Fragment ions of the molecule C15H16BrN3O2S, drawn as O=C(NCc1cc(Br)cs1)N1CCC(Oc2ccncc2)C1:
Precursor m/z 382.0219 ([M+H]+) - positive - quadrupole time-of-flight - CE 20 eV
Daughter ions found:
|| Mass || INTENSITY ||
|| 70.066 || 10 ||
|| 96.045 || 55 ||
|| 125.072 || 12 ||
|| 174.922 || 12 ||
|| 286.985 || 100 ||
|| 382.023 || 57 ||
